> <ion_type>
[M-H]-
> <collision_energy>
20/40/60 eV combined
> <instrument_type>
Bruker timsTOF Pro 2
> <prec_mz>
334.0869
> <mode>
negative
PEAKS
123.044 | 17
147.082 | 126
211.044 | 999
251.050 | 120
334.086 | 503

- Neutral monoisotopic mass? 335.0940
- Anyone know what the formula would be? C15H17N3O4S
- Moieties: sulfonamide; benzene ring
- SMILES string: CC1(C)Cc2cc(S(=O)(=O)Nc3noc(C4CC4)n3)ccc2O1
